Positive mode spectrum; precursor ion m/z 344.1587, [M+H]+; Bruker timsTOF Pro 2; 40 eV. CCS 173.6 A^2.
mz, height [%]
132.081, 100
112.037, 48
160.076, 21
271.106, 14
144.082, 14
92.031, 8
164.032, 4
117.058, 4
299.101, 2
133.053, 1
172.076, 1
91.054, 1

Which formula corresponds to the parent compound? C16H20F3N3O2. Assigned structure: CN(C)C(=O)Cc1ccccc1NC1CCN(CC(F)(F)F)C1=O.
